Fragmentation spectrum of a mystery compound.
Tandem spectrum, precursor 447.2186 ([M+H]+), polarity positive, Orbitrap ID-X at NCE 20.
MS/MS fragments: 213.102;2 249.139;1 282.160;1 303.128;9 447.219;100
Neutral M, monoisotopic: 446.2118
What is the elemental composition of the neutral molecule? C26H27FN4O2
What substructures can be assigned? amide, lactam, tertiary amine, benzene ring, pyridine, aryl fluoride
Record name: 1-[(4-FLUOROPHENYL)METHYL]-3-[4-(ISOQUINOLINE-1-CARBONYL)-1,4-DIAZEPAN-1-YL]PYRROLIDIN-2-ONE
What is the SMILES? O=C(c1nccc2ccccc12)N1CCCN(C2CCN(Cc3ccc(F)cc3)C2=O)CC1
